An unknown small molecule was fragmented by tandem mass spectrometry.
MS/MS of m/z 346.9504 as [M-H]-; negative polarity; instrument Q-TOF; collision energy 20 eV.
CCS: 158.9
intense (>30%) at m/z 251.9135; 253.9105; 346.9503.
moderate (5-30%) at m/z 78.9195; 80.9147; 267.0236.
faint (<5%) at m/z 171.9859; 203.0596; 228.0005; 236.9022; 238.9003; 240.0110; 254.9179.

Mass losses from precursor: BrH (hydrogen bromide) to 267.0236
Provide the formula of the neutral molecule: C11H10BrFN2O3S
Give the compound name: 2-(2-bromo-4-fluorobenzenesulfonamido)pent-4-ynamide
What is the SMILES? C#CCC(NS(=O)(=O)c1ccc(F)cc1Br)C(N)=O
